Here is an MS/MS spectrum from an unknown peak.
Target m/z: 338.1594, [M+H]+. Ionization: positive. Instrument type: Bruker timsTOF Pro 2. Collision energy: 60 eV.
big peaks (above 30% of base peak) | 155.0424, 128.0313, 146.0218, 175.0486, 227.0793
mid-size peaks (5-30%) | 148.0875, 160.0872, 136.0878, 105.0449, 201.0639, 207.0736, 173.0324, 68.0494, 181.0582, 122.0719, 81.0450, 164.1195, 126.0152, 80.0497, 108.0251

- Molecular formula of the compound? C16H18F3N5
- Does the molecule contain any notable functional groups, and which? aniline nitrogen, pyridine, piperidine, trifluoromethyl
- Give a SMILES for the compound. FC(F)(F)c1cccc(N2CCC(c3n[nH]c(C4CC4)n3)CC2)n1
- Give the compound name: 2-[4-(5-cyclopropyl-1H-1,2,4-triazol-3-yl)piperidin-1-yl]-6-(trifluoromethyl)pyridine
